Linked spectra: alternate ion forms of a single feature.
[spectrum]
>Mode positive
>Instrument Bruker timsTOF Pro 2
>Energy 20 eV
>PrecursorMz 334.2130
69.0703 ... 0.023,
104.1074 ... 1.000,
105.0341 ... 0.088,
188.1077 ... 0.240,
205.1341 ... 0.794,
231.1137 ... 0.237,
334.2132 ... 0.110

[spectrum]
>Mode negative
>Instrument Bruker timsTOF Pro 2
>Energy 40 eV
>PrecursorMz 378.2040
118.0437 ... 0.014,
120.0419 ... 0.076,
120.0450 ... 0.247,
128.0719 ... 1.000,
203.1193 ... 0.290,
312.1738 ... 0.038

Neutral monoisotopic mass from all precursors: 333.2057 from 334.2130 as [M+H]+, 333.2058 from 378.2040 as [M+HCOO]-.
Q: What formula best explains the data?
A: C18H27N3O3
Q: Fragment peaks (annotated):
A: from the [M+HCOO]- precursor, 203.1193 C12H15N2O-, 128.0719 C6H10NO2-, 120.0450 C7H6NO-
Q: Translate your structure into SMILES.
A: CC(C)C(CO)NC(=O)NC1CCN(C(=O)c2ccccc2)CC1
Q: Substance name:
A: 1-(1-benzoylpiperidin-4-yl)-3-[(2S)-1-hydroxy-3-methylbutan-2-yl]urea
